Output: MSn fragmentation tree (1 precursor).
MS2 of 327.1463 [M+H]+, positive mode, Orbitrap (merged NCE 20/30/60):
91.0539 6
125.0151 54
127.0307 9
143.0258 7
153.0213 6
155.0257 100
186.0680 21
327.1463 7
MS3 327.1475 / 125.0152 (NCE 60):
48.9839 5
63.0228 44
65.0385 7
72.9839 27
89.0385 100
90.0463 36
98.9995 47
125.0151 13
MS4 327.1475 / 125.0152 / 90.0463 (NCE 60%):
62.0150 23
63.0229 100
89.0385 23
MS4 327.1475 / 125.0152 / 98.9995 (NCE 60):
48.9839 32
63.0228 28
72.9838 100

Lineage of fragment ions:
C16H24ClN2O3+, minus C9H18N2O3 gives C7H6Cl+, minus Cl gives C7H6+
C16H24ClN2O3+, minus C9H18N2O3 gives C7H6Cl+, minus C2H2 gives C5H4Cl+
Based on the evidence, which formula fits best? C16H23ClN2O3. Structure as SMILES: C1(NC(=O)N(C)Cc2cc(Cl)ccc2OC)CCCOCC1.
